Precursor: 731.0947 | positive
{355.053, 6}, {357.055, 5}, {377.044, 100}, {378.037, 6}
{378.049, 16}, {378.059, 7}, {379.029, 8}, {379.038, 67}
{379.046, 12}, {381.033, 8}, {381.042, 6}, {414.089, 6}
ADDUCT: [2M+Na]+
NEUTRAL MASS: 354.0538
FORMULA: C16H16Cl2N2O3
INSTRUMENT: Bruker timsTOF Pro 2
COLLISION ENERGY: 40 eV
CCS: 255.3
